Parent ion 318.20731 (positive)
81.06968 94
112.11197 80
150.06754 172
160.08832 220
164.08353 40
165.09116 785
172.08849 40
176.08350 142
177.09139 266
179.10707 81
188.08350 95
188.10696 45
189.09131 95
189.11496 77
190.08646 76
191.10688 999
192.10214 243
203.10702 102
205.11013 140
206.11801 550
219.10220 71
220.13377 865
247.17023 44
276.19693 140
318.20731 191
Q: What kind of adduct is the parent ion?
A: [M+H]+
Q: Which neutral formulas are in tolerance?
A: C16H28FNO4 (-0.6 ppm), C19H27NO3 (+3.0 ppm), C17H24FN5 (-4.9 ppm); 6 CHNOPSFCl formulas within 5 ppm
Q: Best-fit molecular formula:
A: C19H27NO3
Q: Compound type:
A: Organoheterocyclic compounds > Tetrahydroisoquinolines
Q: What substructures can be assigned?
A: ketone; methoxy; tertiary amine; benzene ring
Q: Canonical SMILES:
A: COc1cc2c(cc1OC)C1CC(=O)C(CC(C)C)CN1CC2
Q: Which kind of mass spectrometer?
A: Orbitrap ID-X
Q: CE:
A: 45% (normalized)
